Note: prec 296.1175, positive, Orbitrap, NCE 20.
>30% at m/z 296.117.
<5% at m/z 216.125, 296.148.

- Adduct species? [M+H]+
- Formulas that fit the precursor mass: C12H17N5O2S (-0.2 ppm), C12H23ClNO3P (-0.6 ppm), C10H19FN3O4P (+1.7 ppm), C7H12F3N9O (-5.0 ppm); 15 CHNOPSFCl formulas within 5 ppm
- Predicted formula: C12H17N5O2S
- What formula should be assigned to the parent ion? C12H18N5O2S+
- Molecular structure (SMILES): CCCc1cc(N2CC(S(C)(=O)=O)C2)n2ncnc2n1
- So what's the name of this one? 3-methanesulfonyl-1-{5-propyl-[1,2,4]triazolo[1,5-a]pyrimidin-7-yl}azetidine
